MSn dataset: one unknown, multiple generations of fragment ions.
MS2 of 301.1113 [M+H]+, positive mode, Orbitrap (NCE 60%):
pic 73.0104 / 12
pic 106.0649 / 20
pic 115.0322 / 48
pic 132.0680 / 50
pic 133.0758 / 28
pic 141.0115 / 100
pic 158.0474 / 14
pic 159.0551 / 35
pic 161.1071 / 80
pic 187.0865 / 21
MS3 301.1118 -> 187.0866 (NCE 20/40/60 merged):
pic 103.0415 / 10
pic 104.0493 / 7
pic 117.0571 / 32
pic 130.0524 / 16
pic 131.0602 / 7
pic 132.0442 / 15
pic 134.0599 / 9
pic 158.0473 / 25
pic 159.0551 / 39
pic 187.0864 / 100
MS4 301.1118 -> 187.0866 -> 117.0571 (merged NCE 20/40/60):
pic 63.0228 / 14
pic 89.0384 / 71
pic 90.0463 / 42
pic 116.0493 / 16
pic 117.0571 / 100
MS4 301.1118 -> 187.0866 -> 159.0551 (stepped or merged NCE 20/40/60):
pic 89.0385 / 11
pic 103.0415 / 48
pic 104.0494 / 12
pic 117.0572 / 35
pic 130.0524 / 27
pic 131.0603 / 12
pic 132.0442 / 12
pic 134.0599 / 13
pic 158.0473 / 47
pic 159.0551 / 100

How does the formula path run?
C15H17N4OS+ -(C4H6N2S)-> C11H11N2O+ -(C3H4NO)-> C8H7N+
C15H17N4OS+ -(C4H6N2S)-> C11H11N2O+ -(C2H4)-> C9H7N2O+
Empirical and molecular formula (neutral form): C15H16N4OS. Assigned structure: CCn1cc(NC(=O)Nc2nc(C)cs2)c2ccccc21.
